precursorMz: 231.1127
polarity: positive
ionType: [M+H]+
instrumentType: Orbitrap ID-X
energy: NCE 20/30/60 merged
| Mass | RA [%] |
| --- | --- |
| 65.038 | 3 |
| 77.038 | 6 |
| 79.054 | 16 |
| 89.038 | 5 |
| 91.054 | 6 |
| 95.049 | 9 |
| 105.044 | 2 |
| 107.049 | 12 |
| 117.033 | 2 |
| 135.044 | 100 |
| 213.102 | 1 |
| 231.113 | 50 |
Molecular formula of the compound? C13H14N2O2. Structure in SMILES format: Cc1cc(C)nn1Cc1cccc(C(=O)O)c1.
